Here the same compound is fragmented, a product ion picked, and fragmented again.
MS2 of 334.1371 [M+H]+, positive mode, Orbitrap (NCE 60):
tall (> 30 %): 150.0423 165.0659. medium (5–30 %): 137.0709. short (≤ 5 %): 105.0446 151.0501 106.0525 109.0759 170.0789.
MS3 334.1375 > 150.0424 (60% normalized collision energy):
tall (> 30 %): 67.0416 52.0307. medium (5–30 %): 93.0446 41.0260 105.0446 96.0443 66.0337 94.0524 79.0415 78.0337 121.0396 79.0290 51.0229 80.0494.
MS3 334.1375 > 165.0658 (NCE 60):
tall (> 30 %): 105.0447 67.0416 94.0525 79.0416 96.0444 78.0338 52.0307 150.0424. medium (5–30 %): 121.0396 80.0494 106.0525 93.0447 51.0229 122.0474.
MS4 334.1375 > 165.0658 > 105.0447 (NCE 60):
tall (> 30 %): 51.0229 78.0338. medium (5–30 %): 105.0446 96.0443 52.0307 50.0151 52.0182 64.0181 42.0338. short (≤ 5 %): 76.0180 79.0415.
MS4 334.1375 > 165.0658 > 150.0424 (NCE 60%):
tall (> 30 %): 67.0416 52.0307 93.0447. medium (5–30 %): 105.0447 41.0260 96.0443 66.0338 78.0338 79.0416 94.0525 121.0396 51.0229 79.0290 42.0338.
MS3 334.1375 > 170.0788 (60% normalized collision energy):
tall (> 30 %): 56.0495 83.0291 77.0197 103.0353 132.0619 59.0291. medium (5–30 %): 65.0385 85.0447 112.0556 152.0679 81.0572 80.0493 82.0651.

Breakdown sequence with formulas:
C14H19F3N3O3+ -(C7H13F3NO)-> C7H6N2O2+
C14H19F3N3O3+ -(C6H10F3NO)-> C8H9N2O2+ -(C2H4O2)-> C6H5N2+
C14H19F3N3O3+ -(C6H10F3NO)-> C8H9N2O2+ -(CH3)-> C7H6N2O2+
C14H19F3N3O3+ -(C8H8N2O2)-> C6H11F3NO+
{"formula": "C14H18F3N3O3", "smiles": "COc1ncc(C)cc1NC(=O)N1CCC(O)(C(F)(F)F)CC1", "name": "4-hydroxy-N-(2-methoxy-5-methylpyridin-3-yl)-4-(trifluoromethyl)piperidine-1-carboxamide"}
